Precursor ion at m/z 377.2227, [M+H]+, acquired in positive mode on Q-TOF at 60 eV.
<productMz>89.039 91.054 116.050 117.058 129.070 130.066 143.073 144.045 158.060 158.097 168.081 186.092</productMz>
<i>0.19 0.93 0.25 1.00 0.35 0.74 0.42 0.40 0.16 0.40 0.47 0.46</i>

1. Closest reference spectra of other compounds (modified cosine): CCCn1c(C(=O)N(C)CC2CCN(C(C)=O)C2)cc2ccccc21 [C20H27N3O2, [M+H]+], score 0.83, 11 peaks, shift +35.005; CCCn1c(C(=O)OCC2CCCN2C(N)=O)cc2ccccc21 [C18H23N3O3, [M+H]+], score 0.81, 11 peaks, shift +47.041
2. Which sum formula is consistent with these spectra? C24H28N2O2
3. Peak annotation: 186.092 C12H12NO+, 168.081 C12H10N+, 158.097 C11H12N+, 144.045 C9H6NO+, 143.073 C10H9N+, 130.066 C9H8N+, 117.058 C8H7N+, 91.054 C7H7+
4. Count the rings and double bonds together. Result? 12
5. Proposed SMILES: CCCn1c(C(=O)N2CCCC(CO)(c3ccccc3)C2)cc2ccccc21
